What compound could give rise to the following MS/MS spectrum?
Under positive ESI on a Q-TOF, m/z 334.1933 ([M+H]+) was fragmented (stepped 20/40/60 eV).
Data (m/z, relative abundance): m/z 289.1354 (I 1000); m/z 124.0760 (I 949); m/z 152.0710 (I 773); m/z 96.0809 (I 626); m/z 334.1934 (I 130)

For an [M+H]+ ion, the uncharged species has mass 334.1933 - 1.0073 = 333.1860 Da.
Entry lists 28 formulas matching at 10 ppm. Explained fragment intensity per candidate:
C11H24FN9S +0.2 ppm, 100%
C19H28NO2P +0.8 ppm, 100%
C18H24FN3O2 +2.3 ppm, 100%
C10H23N9O4 -3.8 ppm, 100%
Equally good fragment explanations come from C18H24FN3O2 and C10H23N9O4. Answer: C18H24FN3O2, with +2.3 ppm error and RDBE 8.
Working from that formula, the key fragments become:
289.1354 C16H18FN2O2+, loss of dimethylamine or ethylamine (C2H7N)
152.0710 C8H10NO2+, loss of C10H15FN2
124.0760 C7H10NO+, loss of C11H15FN2O
96.0809 C6H10N+, loss of C12H15FN2O2
Product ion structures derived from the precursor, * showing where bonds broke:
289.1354 *C(CNC(=O)c1oc(CCC)nc1C)c1cccc(F)c1
152.0710 *C(=O)c1oc(CCC)nc1C
124.0760 *c1oc(CCC)nc1C
With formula C18H24FN3O2, the structure that explains the spectrum is CCCc1nc(C)c(C(=O)NCC(c2cccc(F)c2)N(C)C)o1.
Alternative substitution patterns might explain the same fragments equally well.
